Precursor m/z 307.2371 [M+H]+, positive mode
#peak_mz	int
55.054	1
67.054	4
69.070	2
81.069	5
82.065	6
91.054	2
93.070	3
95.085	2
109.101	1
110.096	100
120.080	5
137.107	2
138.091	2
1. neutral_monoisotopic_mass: 306.2307
2. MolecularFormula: C18H30N2O2
3. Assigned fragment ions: 110.096 C7H12N+, 82.065 C5H8N+, 81.069 C6H9+
4. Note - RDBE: 5
5. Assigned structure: C1CC2(CCOCC2)CCC1NC(=O)C12CCCC1NCC2
6. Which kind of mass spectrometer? Orbitrap ID-X
7. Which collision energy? 60% (normalized)
